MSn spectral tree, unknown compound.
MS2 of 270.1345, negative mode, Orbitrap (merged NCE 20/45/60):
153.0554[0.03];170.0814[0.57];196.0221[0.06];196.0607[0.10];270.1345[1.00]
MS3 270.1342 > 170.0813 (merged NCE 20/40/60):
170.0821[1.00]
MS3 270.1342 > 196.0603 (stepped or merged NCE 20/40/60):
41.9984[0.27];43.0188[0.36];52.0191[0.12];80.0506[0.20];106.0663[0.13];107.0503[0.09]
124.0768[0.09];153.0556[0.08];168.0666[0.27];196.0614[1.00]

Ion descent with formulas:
C13H20NO5- -(C5H8O2)-> C8H12NO3-
C13H20NO5- -(C4H10O)-> C9H10NO4-
1. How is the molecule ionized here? [M-H]-
2. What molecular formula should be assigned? C13H21NO5
3. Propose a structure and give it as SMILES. CC(C)(C)OC(=O)N1C2CCC(C(O)C2)C1C(=O)O
